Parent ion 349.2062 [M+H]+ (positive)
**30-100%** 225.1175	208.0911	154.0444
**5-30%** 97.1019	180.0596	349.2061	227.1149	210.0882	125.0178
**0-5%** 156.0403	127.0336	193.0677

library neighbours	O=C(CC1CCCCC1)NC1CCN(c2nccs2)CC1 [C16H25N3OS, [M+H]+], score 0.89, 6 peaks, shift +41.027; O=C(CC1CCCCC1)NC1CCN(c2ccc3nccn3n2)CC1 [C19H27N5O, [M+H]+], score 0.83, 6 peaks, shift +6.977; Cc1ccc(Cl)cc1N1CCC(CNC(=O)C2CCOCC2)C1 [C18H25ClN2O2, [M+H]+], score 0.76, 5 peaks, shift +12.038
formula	C18H28N4OS
fragments	225.1175 C10H17N4S+, 208.0911 C10H14N3S+, 180.0596 C8H10N3S+, 154.0444 C6H8N3S+, 97.1019 C7H13+
smiles	CSc1ccc(N2CCC(NC(=O)CC3CCCCC3)CC2)nn1
instrument	Bruker timsTOF Pro 2
collision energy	40 eV
ccs	190.4
